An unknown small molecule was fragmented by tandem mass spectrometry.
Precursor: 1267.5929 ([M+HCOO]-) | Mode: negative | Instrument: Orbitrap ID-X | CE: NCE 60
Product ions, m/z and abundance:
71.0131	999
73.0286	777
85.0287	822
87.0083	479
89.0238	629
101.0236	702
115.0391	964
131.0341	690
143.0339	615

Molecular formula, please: C58H94O27. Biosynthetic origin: Terpenoids / Triterpenoids / Oleanane triterpenoids. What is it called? Polygalasaponin V. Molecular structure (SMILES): CC1OC(OC2C(OC(=O)C34CCC(C)(C)CC3C3=CCC5C6(C)CC(O)C(OC7OC(CO)C(O)C(O)C7O)C(C)(CO)C6CCC5(C)C3(C)CC4)OC(CO)C(O)C2O)C(O)C(OC2OCC(O)(CO)C2O)C1OC1OCC(O)C(O)C1O. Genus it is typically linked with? Polygala.
